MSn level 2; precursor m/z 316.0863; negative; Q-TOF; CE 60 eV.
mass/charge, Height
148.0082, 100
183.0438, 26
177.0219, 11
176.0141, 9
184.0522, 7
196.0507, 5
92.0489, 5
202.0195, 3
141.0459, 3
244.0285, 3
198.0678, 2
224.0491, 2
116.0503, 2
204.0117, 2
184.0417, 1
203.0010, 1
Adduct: [M-H]-
Neutral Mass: 317.0931
Precursor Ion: C16H15ClN3O2-
Fragments: 202.0195 C10H5ClN3-; 196.0507 C11H6N3O-; 184.0522 C10H6N3O-; 177.0219 C9H6ClN2-; 92.0489 C6H6N-
Formula: C16H16ClN3O2
Rdbe: 10
Groups: amide; alcohol; benzene ring; pyrrolidine; pyrazole; aryl chloride
Smiles: O=C(c1c[nH]nc1-c1cccc(Cl)c1)N1CC(O)C2(CC2)C1
